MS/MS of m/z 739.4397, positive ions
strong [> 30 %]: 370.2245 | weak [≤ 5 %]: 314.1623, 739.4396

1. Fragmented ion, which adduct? [2M+H]+
2. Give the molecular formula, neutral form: C20H27N5O2
3. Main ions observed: 370.2245 C20H28N5O2+
4. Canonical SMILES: CC(C)(C)n1cc(C(=O)Nc2ccc(C(=O)N3CCCCCC3)cc2)nn1
5. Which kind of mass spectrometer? Bruker timsTOF Pro 2
6. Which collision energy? 20 eV
7. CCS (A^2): 292.2
